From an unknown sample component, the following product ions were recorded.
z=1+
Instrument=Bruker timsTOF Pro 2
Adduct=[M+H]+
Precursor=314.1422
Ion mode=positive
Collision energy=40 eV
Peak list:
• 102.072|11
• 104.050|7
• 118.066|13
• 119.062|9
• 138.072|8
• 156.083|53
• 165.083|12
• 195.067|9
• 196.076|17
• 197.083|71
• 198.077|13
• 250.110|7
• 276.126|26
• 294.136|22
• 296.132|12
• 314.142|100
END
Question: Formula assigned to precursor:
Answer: C16H17FN5O+
Question: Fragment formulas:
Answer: 294.136 C16H16N5O+; 198.077 C10H8N5+; 118.066 C5H9FNO+
Question: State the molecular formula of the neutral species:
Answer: C16H16FN5O
Question: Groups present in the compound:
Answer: alcohol; aniline nitrogen; benzene ring; pyrrolidine
Question: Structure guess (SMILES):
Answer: OCC1CC(F)CN1c1ccc2nnc(-c3ccccc3)n2n1
Question: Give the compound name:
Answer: [(2S,4S)-4-fluoro-1-{3-phenyl-[1,2,4]triazolo[4,3-b]pyridazin-6-yl}pyrrolidin-2-yl]methanol
